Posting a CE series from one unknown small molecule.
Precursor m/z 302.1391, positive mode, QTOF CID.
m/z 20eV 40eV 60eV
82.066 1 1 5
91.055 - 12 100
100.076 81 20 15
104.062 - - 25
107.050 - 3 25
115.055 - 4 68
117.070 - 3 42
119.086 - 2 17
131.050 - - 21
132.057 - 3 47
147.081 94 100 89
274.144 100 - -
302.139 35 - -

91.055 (C7H7+) becomes the base peak at high energy, while 274.144 (C16H20NO3+) holds that role at low energy.
adduct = [M+H-NH3]+
fragments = 274.144 C16H20NO3+, 147.081 C10H11O+, 132.057 C9H8O+, 131.050 C9H7O+, 119.086 C9H11+, 117.070 C9H9+, 115.055 C9H7+, 107.050 C7H7O+
formula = C17H22N2O4
smiles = c12cc(OC)ccc1CCC2C(=O)N1CCOC(C)C1C(N)=O
name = (2R,3S)-4-(6-methoxy-2,3-dihydro-1H-indene-1-carbonyl)-2-methylmorpholine-3-carboxamide
